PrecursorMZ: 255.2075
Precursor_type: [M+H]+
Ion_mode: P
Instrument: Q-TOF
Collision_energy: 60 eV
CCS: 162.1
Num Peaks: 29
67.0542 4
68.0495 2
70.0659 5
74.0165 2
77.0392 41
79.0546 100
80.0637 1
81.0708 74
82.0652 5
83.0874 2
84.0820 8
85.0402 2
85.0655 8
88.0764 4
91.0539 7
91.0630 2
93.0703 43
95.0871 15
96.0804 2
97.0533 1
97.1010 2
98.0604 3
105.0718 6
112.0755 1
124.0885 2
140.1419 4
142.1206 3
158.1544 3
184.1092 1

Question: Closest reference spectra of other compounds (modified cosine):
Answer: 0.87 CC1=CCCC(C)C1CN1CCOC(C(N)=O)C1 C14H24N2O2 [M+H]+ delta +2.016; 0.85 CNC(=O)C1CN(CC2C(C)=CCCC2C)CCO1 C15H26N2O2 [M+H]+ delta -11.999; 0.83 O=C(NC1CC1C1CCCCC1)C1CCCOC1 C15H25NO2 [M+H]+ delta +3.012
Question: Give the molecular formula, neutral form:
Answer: C14H26N2O2
Question: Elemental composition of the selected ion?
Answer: C14H27N2O2+
Question: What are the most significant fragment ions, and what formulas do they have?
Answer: 105.0718 C8H9+; 95.0871 C7H11+; 93.0703 C7H9+; 91.0539 C7H7+; 85.0655 C5H9O+; 84.0820 C5H10N+; 81.0708 C6H9+; 79.0546 C6H7+
Question: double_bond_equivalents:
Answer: 3
Question: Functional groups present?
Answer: urea
Question: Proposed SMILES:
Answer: CC(C)(C)C1OCCC1CNC(=O)NCC1CC1
